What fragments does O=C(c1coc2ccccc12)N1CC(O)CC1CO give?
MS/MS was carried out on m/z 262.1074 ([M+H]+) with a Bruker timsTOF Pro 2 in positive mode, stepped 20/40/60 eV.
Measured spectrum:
mz Abundance assignment
145.029 1000 C9H5O2+
89.039 248 C7H5+
262.108 183 C14H16NO4+
100.076 94 C5H10NO+
117.034 45 C8H5O+
244.097 24 C14H14NO3+
CCS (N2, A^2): 157.8
